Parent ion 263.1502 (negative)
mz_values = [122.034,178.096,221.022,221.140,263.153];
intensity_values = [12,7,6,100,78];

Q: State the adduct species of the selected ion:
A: [M-H]-
Q: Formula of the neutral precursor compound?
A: C13H20N4O2
Q: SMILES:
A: CC(=O)N1CCC(C)(C(=O)Nc2cn(C)nc2C)C1
Q: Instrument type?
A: Bruker timsTOF Pro 2
Q: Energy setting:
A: 20/40/60 eV combined
Q: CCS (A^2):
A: 177.8
